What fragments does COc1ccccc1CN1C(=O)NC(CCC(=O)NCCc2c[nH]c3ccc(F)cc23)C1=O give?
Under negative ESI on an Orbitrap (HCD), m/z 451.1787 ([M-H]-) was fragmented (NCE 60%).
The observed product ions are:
over 30%:
41.9978 [CNO-],70.0289 [C3H4NO-],127.0499 [C5H7N2O2-],58.0290 [C2H4NO-]
5 to 30%:
109.0395 [C5H5N2O-],177.0815,216.0519 [C11H8N2O3-],131.0363,99.0189 [C3H3N2O2-],82.0288 [C4H4NO-]
